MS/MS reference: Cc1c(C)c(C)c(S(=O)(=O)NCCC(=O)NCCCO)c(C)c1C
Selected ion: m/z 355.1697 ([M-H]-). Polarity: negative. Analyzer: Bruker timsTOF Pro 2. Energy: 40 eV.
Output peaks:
226.090	100	C11H16NO2S-
116.071	14	C5H10NO2-
78.973	8	HNO2S-
211.081	3	C11H15O2S-
114.056	2	C5H8NO2-
Ion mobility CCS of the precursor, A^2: 188.0
